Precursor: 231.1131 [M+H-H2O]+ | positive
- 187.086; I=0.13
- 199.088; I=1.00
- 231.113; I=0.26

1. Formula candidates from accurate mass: C13H16N2O3 (+1.2 ppm), C11H18F2N2S (+2.1 ppm), C10H17FN2O4 (-3.4 ppm), C12H21ClO3 (-6.2 ppm); 11 CHNOPSFCl formulas within 10 ppm
2. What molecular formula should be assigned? C13H16N2O3
3. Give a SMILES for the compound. C(N)C1CCN(C(=O)c2cccc3c2OCO3)C1
4. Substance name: 1-[1-(1,3-dioxaindane-4-carbonyl)pyrrolidin-3-yl]methanamine
5. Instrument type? Bruker timsTOF Pro 2
6. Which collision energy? 20 eV
7. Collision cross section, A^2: 150.2
